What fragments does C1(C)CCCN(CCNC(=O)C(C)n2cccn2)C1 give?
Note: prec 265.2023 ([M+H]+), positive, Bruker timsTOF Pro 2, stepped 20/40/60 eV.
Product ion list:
high: m/z 95.0607, 166.0983, 265.2030
mid: m/z 100.1123, 126.1283
low: m/z 68.0498, 69.0449
Collision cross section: 161.8
